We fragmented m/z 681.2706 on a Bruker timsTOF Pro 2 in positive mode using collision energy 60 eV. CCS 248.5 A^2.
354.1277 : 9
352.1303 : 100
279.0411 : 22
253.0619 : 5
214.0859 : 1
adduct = [2M+Na]+
formula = C14H23N3O4S
rdbe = 5
smiles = COc1ccc(CCNC(=O)NC(C)(C)C)cc1S(N)(=O)=O
